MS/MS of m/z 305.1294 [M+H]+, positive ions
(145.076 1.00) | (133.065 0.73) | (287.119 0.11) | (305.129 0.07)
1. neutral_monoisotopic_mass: 304.1212
2. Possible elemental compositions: C18H21ClO2 (-2.9 ppm), C19H16N2O2 (+3.1 ppm), C11H17F5N2O2 (+3.6 ppm), C11H20F4N2OS (-3.7 ppm); 21 CHNOPSFCl formulas within 5 ppm
3. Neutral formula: C19H16N2O2
4. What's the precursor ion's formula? C19H17N2O2+
5. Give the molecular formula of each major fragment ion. 287.119 C19H15N2O+, 145.076 C9H9N2+, 133.065 C9H9O+
6. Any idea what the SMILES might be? O=C(Cc1ccc2c(c1)CCO2)Nc1cccc2cccnc12
7. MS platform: Orbitrap ID-X
8. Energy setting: NCE 30
